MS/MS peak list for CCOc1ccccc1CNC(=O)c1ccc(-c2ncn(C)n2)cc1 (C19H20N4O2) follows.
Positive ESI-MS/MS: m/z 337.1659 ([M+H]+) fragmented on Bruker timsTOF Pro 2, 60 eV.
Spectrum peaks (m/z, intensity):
**>30%** 91.055 [C7H7+]
**5-30%** 77.040 [C6H5+] / 79.055 [C6H7+] / 90.034 [C6H4N+] / 107.049 [C7H7O+] / 117.045 / 131.061 / 158.072 [C9H8N3+] / 186.068 [C10H8N3O+]
**<5%** 65.039 [C5H5+] / 104.050 [C7H6N+] / 107.086 [C8H11+] / 115.042 [C8H5N+] / 115.055 [C9H7+] / 135.081 [C9H11O+] / 143.048
